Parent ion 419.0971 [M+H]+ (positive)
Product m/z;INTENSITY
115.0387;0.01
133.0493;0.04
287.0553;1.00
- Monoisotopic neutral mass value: 418.0900
- Formula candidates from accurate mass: C20H18O10 (-0.4 ppm), C17H18F3N2O5P (-1.7 ppm), C17H19FO11 (-3.1 ppm); 130 CHNOPSFCl formulas within 5 ppm
- What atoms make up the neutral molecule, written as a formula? C20H18O10
- Annotate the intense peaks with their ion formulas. 287.0553 C15H11O6+; 133.0493 C5H9O4+
- Neutral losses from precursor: C5H8O4 (an anhydropentose) to 287.0553
- What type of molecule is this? Phenylpropanoids and polyketides > Flavonoids > Flavonoid glycosides
- Natural-product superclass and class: Shikimates and Phenylpropanoids / Flavonoids / Flavonols
- Enter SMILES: O=c1c(OC2OC(CO)C(O)C2O)c(-c2ccc(O)cc2)oc2cc(O)cc(O)c12
- What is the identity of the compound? Juglanin
- Organisms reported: Rosa gallica, Polygonum aviculare, among others
- MS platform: Orbitrap ID-X
- Which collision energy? 15% (normalized)
